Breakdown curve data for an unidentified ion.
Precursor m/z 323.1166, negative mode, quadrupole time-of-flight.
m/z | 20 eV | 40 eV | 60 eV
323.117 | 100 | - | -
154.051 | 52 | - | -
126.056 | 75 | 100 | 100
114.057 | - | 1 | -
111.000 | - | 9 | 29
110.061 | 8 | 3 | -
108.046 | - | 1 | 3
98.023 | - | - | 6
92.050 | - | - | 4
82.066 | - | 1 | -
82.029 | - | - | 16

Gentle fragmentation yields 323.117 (C16H20ClN2O3-) as the main ion, while stronger fragmentation makes 126.056 (C6H8NO2-) the main ion.
Question: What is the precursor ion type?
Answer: [M-H]-
Question: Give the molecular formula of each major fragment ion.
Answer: 154.051 C7H8NO3-, 126.056 C6H8NO2-, 111.000 C6H4Cl-, 82.029 C4H4NO-
Question: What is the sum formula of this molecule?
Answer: C16H21ClN2O3
Question: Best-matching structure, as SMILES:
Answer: CC(c1ccc(Cl)cc1)N(C)C(=O)CN1CCCC1C(=O)O
